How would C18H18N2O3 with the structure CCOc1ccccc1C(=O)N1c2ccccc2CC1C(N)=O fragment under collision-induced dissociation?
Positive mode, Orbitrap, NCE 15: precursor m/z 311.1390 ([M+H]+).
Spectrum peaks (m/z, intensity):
mz,intensity,formula
149.0595,100,C9H9O2+
266.1181,7,C17H16NO2+
294.1133,6,C18H16NO3+
121.0646,5,C8H9O+
